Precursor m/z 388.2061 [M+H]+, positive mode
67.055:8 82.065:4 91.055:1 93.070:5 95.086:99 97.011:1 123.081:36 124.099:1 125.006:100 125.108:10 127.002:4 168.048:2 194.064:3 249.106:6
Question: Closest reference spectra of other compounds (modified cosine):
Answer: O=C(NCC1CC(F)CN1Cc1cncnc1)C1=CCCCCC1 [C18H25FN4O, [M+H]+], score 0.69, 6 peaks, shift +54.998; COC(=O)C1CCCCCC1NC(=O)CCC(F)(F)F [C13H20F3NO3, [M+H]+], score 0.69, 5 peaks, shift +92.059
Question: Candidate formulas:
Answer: C19H23F2N7 (+1.4 ppm), C21H29N3O2S (+2.0 ppm), C12H30ClN7O5 (-2.3 ppm), C11H30FN9OS2 (-2.7 ppm), C17H29N3O7 (-4.5 ppm); 71 CHNOPSFCl formulas within 10 ppm
Question: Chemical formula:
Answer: C21H29N3O2S
Question: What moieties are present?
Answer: amide; tertiary amine; piperazine; thiophene
Question: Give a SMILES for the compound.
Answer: Cc1ccc(C(=O)N2CCN(C3CN(C(=O)C45CCCCC4C5)C3)CC2)s1
Question: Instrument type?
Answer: Bruker timsTOF Pro 2
Question: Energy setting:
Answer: 40 eV
Question: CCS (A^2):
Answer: 201.4
